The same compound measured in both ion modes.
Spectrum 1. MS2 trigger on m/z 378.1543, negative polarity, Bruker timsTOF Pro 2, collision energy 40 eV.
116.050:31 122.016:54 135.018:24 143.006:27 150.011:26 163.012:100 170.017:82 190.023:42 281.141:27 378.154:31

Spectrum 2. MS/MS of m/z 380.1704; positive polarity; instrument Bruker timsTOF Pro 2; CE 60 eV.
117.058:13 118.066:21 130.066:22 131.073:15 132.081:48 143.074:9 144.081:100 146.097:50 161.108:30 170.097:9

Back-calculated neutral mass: 379.1616 from 378.1543 as [M-H]-; 379.1631 from 380.1704 as [M+H]+.
{"formula": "C18H20F3N5O", "fragments": "from the [M+H]+ precursor, 170.097 C12H12N+; 132.081 C9H10N+", "smiles": "O=C(Nc1cnn(CC(F)(F)F)c1)N1CCCN2c3ccccc3CC2C1"}
